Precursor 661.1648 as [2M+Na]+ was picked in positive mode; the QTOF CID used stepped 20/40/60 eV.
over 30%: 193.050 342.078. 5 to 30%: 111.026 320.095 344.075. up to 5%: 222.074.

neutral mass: 319.0878
formula: C16H17NO4S
groups: amide; methoxy; benzene ring; thiophene
smiles: COc1cc(C(=O)NCc2sccc2C)cc2c1OCCO2
